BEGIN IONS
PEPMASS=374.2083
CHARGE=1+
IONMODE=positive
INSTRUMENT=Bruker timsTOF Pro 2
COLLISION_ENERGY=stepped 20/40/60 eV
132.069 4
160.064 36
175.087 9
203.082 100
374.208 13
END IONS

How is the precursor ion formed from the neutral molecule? [M+H]+. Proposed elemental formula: C20H27N3O4. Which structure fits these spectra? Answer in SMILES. CC1C(=O)Nc2cc(C(=O)N3CCOCC4(CCOCC4)C3)ccc2N1C.
